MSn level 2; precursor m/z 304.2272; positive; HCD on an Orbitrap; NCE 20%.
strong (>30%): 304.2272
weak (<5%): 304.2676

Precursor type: [M+H]+. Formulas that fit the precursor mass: C19H29NO2 (+0.3 ppm), C12H29N7S (-2.0 ppm), C14H30ClN5 (+3.1 ppm), C16H30FNO3 (-3.5 ppm). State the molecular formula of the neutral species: C19H29NO2.
